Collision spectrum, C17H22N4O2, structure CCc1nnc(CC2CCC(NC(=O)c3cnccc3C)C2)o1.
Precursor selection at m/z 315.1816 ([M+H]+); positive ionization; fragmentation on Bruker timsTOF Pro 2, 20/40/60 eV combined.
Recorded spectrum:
92.050 (36, C6H6N+), 120.045 (54, C7H6NO+), 179.118 (14, C10H15N2O+), 196.145 (3, C10H18N3O+), 315.182 (100, C17H23N4O2+)
